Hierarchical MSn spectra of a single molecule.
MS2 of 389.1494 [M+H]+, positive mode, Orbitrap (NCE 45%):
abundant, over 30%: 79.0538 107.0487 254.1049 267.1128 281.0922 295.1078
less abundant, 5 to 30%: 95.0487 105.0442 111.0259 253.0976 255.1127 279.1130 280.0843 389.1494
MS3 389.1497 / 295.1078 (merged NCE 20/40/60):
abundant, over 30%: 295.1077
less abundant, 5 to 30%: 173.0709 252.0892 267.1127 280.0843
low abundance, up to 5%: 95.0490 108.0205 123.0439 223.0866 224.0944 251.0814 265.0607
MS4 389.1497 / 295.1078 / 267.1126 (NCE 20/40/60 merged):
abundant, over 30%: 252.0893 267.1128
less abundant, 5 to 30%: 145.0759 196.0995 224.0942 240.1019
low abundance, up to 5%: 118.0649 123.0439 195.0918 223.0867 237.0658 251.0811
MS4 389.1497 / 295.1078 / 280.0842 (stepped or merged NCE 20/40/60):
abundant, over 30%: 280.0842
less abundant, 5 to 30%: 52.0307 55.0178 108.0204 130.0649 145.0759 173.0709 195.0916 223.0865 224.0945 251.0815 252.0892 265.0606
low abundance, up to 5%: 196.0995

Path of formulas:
C23H21N2O4+, minus C6H6O gives C17H15N2O3+, minus CO gives C16H15N2O2+
C23H21N2O4+, minus C6H6O gives C17H15N2O3+, minus CH3 gives C16H12N2O3+
Formula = C23H20N2O4
Smiles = COc1ccc2oc(-c3cccc(NC(=O)COc4ccccc4)c3C)nc2c1
